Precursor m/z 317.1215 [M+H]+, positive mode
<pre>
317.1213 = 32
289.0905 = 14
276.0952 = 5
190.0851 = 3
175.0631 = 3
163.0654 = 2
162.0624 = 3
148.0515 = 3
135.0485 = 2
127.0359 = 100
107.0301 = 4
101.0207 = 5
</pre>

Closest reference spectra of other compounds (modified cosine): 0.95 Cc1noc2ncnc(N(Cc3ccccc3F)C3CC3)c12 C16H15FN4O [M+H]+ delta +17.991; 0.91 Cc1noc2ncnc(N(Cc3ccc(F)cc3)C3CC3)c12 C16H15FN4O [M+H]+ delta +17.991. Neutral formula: C16H14F2N4O. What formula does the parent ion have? C16H15F2N4O+. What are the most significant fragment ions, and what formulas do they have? 289.0905 C14H11F2N4O+, 127.0359 C7H5F2+. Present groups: benzene ring; pyrimidine; aryl fluoride. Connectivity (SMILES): C1(N(Cc2c(F)cccc2F)c2ncnc3onc(C)c23)CC1. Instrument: Bruker timsTOF Pro 2. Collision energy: 20/40/60 eV combined. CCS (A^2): 164.9.
